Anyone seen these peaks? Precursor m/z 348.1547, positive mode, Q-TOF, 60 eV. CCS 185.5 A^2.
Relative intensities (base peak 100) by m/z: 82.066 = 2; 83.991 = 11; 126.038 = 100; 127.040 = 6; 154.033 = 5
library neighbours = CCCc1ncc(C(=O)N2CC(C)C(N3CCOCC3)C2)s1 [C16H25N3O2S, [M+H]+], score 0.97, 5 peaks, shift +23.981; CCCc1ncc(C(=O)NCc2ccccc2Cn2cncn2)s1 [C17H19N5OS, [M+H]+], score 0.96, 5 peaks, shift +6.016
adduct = [M+H]+
neutral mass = 347.1468
candidate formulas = C12H21F4N3O4 (+1.7 ppm), C18H22FN3OS (+1.9 ppm), C16H24F2NO3P (+3.6 ppm), C12H21N5O7 (+9.6 ppm); 61 CHNOPSFCl formulas within 10 ppm
formula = C18H22FN3OS
fragments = 154.033 C7H8NOS+; 126.038 C6H8NS+; 83.991 C3H2NS+
smiles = CCCc1ncc(C(=O)N2CCC(Nc3ccc(F)cc3)CC2)s1
name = N-(4-fluorophenyl)-1-(2-propyl-1,3-thiazole-5-carbonyl)piperidin-4-amine
